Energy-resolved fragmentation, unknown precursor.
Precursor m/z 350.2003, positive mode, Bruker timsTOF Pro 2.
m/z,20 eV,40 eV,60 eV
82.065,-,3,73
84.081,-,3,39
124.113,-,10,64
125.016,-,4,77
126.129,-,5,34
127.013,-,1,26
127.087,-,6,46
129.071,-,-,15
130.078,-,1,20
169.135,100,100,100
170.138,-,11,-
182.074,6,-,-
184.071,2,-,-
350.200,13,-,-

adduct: [M+H]+
formula: C19H28ClN3O
smiles: CCCN1CCC(CNC(=O)N2CC(Cc3ccccc3Cl)C2)C1
name: 3-[(2-chlorophenyl)methyl]-N-[(1-propylpyrrolidin-3-yl)methyl]azetidine-1-carboxamide
